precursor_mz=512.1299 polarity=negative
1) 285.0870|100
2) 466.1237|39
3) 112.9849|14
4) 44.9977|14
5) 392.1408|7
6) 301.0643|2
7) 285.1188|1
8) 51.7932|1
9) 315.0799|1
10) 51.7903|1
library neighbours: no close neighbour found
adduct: [M+HCOO]-
neutral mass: 467.1315
formula: C24H22FN3O4S
groups: amide; thioether; benzene ring; furan; pyrimidine; aryl fluoride
smiles: c1cc(CNC(=O)CSc2nc3c(oc4ccccc43)c(=O)n2CC2CCCO2)ccc1F
instrument: Orbitrap ID-X
collision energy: NCE 15%
